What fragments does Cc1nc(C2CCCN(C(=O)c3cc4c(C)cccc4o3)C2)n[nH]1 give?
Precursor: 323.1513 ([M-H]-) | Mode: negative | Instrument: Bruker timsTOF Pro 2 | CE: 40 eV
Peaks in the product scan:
<pre>
• 95.046[8]
• 95.049[4] [C6H7O-]
• 108.056[7] [C5H6N3-]
• 121.064[3]
• 130.041[6] [C7H4N3-]
• 131.050[100] [C9H7O-]
• 134.073[3] [C7H8N3-]
• 136.088[23] [C7H10N3-]
• 145.040[5]
• 148.088[10] [C8H10N3-]
• 163.099[32] [C8H11N4-]
• 165.114[15] [C8H13N4-]
• 175.063[6] [C8H7N4O-]
• 191.094[41] [C9H11N4O-]
• 201.074[3]
• 203.095[8]
• 323.152[62] [C18H19N4O2-]
</pre>
